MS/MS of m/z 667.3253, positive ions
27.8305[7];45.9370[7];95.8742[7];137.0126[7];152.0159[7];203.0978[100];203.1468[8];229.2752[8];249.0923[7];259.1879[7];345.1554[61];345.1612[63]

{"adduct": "[2M+Na]+", "formula": "C17H23FN2O3", "groups": "carboxylic acid; amide; primary amine; benzene ring; pyrrolidine; aryl fluoride", "smiles": "CCC(CC)(C(=O)O)C(=O)N1CC(N)C(c2cccc(F)c2)C1", "instrument": "Bruker timsTOF Pro 2", "collision_energy": "40 eV"}
